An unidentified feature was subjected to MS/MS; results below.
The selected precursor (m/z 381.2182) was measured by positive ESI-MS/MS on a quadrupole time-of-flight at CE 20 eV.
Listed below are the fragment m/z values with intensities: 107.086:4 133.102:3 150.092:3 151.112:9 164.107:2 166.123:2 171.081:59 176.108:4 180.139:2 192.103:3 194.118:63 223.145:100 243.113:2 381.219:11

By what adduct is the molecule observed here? [M+H]+. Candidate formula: C23H28N2O3. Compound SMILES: COc1ccc2ccccc2c1CNC(=O)N1CC2(CCOCC2)C1C1CC1.
